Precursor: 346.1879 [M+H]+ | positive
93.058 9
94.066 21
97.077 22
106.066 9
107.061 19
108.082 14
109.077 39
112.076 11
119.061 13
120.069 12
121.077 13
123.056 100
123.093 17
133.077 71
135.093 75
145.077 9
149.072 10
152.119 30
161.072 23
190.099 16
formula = C17H23N5O3
rdbe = 9
smiles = CCN1C(=O)CC(C(=O)Nc2c(C)noc2C)C1c1cnn(C)c1C
instrument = Bruker timsTOF Pro 2
collision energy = 60 eV
ccs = 189.7
